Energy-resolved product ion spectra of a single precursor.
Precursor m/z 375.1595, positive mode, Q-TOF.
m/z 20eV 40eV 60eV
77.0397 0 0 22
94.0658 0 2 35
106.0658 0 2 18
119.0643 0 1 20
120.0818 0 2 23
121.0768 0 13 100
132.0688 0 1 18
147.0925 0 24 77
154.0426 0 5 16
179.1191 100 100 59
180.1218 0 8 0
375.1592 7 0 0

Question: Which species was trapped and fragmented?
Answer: [M+H]+
Question: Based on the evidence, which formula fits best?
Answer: C19H23ClN4O2
Question: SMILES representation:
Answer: COCCn1cc2c(n1)C(NC(=O)N1Cc3cccc(Cl)c3C1)CCC2
